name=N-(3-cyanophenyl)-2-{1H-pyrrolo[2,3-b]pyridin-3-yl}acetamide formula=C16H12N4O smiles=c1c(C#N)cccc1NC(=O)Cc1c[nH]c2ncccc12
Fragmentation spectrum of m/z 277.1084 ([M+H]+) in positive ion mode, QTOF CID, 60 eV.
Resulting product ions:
77.0388 53
78.0342 43
104.0504 228
131.0614 999
CCS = 173.9
